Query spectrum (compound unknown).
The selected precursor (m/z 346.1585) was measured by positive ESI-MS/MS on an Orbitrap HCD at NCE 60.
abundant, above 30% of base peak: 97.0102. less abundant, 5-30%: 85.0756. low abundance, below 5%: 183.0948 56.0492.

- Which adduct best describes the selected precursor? [M+H]+
- Monoisotopic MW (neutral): 345.1511
- Identify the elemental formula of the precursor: C18H24N3O2S+
- Which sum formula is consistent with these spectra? C18H23N3O2S
- In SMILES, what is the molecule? CCOc1ccc(NC(=O)N2CCN(Cc3ccsc3)CC2)cc1
